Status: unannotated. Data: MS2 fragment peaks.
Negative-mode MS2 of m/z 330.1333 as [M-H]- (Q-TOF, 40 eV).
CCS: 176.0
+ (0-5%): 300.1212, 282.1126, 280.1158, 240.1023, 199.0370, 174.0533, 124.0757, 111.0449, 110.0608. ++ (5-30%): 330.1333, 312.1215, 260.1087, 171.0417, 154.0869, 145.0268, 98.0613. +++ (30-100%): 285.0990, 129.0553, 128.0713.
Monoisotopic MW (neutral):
331.1395
Give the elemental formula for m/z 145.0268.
C7H4F3-
Assigned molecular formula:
C16H20F3NO3
Groups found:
amide; alcohol; benzene ring; trifluoromethyl
Translate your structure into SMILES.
O=C(NC(CCO)c1cccc(C(F)(F)F)c1)C1CCOCC1
